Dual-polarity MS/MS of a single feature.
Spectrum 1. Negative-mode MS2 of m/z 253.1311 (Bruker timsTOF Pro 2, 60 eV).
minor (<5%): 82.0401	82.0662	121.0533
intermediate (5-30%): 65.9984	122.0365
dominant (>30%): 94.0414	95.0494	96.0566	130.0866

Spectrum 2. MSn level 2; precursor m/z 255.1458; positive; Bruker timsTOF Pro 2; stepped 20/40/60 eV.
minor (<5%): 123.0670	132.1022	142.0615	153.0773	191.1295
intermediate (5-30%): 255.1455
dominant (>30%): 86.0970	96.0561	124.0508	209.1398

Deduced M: 254.1384 from 253.1311 as [M-H]-, 254.1385 from 255.1458 as [M+H]+.
Empirical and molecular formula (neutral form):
C11H18N4O3
Annotate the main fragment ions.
from the [M+H]+ precursor, 209.1398 C10H17N4O+; 191.1295 C10H15N4+; 124.0508 C5H6N3O+; 96.0561 C4H6N3+; 86.0970 C5H12N+
Structure, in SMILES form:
Cc1n[nH]c(CC(=O)NC(CC(C)C)C(=O)O)n1
